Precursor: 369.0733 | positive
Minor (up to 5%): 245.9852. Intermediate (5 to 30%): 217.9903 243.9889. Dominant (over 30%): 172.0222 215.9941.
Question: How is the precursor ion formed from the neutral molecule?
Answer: [M+H-NH3]+
Question: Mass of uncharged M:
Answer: 385.0919
Question: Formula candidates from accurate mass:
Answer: C19H19N3O2S2 (+1.8 ppm), C13H17Cl2N9O (-1.9 ppm), C11H23F3NO6PS (-2.6 ppm), C11H15F4N7O2S (-4.8 ppm); 153 CHNOPSFCl formulas within 10 ppm
Question: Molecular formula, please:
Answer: C19H19N3O2S2
Question: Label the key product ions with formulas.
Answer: 243.9889 C12H6NOS2+; 215.9941 C11H6NS2+; 172.0222 C10H6NS+
Question: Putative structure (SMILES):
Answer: NC(=O)CN(C(=O)c1ccc(-c2nc3ccccc3s2)s1)C1CCCC1
Question: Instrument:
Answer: Bruker timsTOF Pro 2
Question: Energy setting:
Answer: 60 eV
Question: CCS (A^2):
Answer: 188.1
